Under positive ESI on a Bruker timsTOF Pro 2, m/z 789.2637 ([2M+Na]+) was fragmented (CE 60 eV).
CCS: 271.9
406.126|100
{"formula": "C17H17F4N5O", "fragments": "406.126 C17H17F4N5NaO+", "groups": "amide, benzene ring, pyrrolidine, trifluoromethyl, aryl fluoride", "smiles": "O=C(c1nc2n(n1)CCCN2)N1CCCC1c1cccc(C(F)(F)F)c1F"}
